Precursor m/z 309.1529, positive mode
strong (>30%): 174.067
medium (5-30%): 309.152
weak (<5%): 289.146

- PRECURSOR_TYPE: [M+H]+
- Elemental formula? C15H18F2N4O
- Fragment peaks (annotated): 289.146 C15H18FN4O+, 174.067 C9H8N3O+
- What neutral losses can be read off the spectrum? FH (hydrogen fluoride) to 289.146
- Which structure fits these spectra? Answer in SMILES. Cn1ncc(C(=O)NC2CCC(F)(F)CC2)c1-n1cccc1
- Which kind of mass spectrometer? Bruker timsTOF Pro 2
- Energy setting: 20 eV
- CCS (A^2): 170.2
